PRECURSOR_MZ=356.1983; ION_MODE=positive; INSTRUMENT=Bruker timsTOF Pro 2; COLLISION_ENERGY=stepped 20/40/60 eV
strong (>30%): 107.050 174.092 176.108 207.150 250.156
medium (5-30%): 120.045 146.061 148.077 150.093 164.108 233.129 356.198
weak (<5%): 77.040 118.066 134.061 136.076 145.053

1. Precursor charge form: [M+H]+
2. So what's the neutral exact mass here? 355.1896
3. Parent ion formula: C20H26N3O3+
4. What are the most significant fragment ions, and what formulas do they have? 250.156 C13H20N3O2+; 207.150 C12H19N2O+; 176.108 C11H14NO+; 174.092 C11H12NO+; 148.077 C9H10NO+; 146.061 C9H8NO+; 120.045 C7H6NO+; 107.050 C7H7O+
5. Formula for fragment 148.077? C9H10NO+
6. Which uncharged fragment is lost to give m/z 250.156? C7H6O
7. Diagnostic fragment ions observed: 107.050 = hydroxybenzyl; 77.040 = phenyl
8. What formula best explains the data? C20H25N3O3
9. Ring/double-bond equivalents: 10
10. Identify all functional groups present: phenol; aniline nitrogen; urea; benzene ring
11. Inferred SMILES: CCN1CC(CN(C)C(=O)NCc2ccc(O)cc2)Oc2ccccc21
